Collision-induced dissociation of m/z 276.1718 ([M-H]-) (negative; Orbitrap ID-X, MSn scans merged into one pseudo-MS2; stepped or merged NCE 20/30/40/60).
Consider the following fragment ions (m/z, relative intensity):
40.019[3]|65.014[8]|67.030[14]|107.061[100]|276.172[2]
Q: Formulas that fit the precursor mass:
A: C15H23N3O2 (+0.2 ppm), C8H23N9S (-2.3 ppm), C10H24ClN7 (+3.3 ppm), C12H24FN3O3 (-3.9 ppm)
Q: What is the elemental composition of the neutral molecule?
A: C15H23N3O2
Q: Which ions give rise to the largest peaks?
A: 107.061 C6H7N2-; 67.030 C3H3N2-; 65.014 C3HN2-; 40.019 C2H2N-
Q: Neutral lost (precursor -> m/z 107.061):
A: C9H15NO2
Q: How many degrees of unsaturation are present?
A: 6
Q: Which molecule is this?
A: 1-(2-methylpyridin-4-yl)-3-(2,2,5,5-tetramethyloxolan-3-yl)urea
Q: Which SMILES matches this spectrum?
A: O1C(C)(C)CC(NC(=O)Nc2ccnc(C)c2)C1(C)C
